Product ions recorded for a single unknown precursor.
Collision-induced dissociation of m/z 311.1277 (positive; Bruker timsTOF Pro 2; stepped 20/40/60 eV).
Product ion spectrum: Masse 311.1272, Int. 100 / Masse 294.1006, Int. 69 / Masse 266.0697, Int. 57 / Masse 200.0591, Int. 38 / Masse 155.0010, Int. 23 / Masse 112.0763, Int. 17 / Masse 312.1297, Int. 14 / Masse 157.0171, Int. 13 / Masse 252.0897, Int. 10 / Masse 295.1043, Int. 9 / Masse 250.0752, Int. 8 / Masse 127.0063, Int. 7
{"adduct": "[M+H]+", "formula": "C14H19ClN4O2", "smiles": "CC1NC(=O)CCC1Nc1ncc(C(=O)N(C)C)cc1Cl"}
